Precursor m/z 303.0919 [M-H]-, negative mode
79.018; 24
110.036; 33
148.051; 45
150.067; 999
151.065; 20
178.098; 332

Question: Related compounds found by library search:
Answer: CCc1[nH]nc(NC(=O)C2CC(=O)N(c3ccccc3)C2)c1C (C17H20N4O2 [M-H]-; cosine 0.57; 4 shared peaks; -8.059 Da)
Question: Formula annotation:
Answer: C14H16N4O2S
Question: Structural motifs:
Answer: urea; pyrrolidine; furan
Question: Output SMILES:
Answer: O=C(Nc1nnc(-c2ccco2)s1)N1CCC2(CCC2)C1
Question: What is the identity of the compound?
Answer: N-[5-(furan-2-yl)-1,3,4-thiadiazol-2-yl]-6-azaspiro[3.4]octane-6-carboxamide
Question: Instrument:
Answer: Bruker timsTOF Pro 2
Question: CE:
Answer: 60 eV
Question: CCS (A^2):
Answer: 178.3
